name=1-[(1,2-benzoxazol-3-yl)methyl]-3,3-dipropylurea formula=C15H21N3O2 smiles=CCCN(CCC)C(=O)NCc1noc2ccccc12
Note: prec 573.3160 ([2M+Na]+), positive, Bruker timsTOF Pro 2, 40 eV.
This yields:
strong (>30%): 298.153 [C15H21N3NaO2+]
medium (5-30%): 197.033 [C9H6N2NaO2+]
weak (<5%): 179.116 [C8H16N2NaO+]
CCS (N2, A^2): 242.7
